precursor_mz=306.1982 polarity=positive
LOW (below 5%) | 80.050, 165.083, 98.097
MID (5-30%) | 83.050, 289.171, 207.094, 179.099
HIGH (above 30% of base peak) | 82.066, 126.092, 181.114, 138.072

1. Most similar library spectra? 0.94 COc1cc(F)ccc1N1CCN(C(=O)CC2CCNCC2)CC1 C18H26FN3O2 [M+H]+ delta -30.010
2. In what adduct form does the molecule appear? [M+H]+
3. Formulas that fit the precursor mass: C19H28ClN (-0.3 ppm), C17H24FN3O (+1.9 ppm), C7H22F3N9O (+3.2 ppm), C17H27N3S (-5.4 ppm), C14H28FN3OS (-9.1 ppm); 13 CHNOPSFCl formulas within 10 ppm
4. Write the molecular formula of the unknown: C17H24FN3O
5. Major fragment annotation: 289.171 C17H22FN2O+; 207.094 C11H12FN2O+; 181.114 C10H14FN2+; 179.099 C10H12FN2+; 138.072 C8H9FN+; 126.092 C7H12NO+; 83.050 C5H7O+; 82.066 C5H8N+
6. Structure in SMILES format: O=C(CC1CCNCC1)N1CCN(c2ccccc2F)CC1
7. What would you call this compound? 1-[4-(2-fluorophenyl)piperazin-1-yl]-2-(piperidin-4-yl)ethan-1-one
8. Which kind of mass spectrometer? Bruker timsTOF Pro 2
9. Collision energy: 40 eV
10. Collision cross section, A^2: 178.9
